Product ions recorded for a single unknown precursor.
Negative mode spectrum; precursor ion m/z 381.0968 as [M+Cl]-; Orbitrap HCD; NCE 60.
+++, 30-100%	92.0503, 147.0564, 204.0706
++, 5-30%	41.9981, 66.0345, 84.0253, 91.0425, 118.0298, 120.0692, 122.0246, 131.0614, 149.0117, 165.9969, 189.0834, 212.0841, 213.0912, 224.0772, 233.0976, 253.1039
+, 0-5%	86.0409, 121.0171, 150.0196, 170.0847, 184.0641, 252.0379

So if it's [M+Cl]-, the molecule itself is 381.0968 - 34.9694 = 346.1274 Da.
Elemental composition C14H20F2N4O2S (-0.3 ppm, RDBE 6), picked from 36 formulas within 5 ppm.
Explained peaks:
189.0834 C11H10FN2-, loss of C3H10ClFN2O2S
147.0564 C8H7N2O-, loss of C6H13ClF2N2OS
131.0614 C8H7N2-, loss of C6H13ClF2N2O2S
120.0692 C7H8N2-, loss of C7H12ClF2N2O2S
118.0298 C7H4NO-, loss of C7H16ClF2N3OS
92.0503 C6H6N-, loss of C8H14ClF2N3O2S
84.0253 C4H3FN-, loss of C10H17ClFN3O2S
66.0345 C4H4N-, loss of C10H16ClF2N3O2S
41.9981 CNO-, loss of C13H20ClF2N3OS; cyanate
Suggested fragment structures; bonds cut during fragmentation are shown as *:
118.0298 *C(=O)Nc1ccc(*)cc1
92.0503 *Nc1ccc(*)cc1
The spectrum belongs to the C14H20F2N4O2S compound c1cc(S(=O)(=NC)N(C)C)ccc1NC(=O)N1CCC(F)(F)C1.
